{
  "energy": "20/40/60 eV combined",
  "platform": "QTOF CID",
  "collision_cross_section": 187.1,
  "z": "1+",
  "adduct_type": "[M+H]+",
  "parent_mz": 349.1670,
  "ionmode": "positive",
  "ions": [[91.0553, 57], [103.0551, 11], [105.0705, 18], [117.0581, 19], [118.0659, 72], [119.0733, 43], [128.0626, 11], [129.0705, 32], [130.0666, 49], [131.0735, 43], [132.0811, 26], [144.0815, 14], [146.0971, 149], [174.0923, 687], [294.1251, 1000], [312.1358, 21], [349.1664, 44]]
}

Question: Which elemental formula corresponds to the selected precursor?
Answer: C20H21N4O2+
Question: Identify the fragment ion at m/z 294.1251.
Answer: C17H16N3O2+
Question: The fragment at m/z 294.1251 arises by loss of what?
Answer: C3H5N
Question: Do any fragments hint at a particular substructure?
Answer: 91.0553 = benzyl/tropylium
Question: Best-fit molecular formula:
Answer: C20H20N4O2
Question: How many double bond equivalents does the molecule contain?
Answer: 13
Question: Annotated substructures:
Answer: amide, lactam, benzene ring, pyridine, alkyne
Question: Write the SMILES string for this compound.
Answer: C#CCNC(=O)c1ccc(NCc2cccc(N3CCCC3=O)c2)nc1
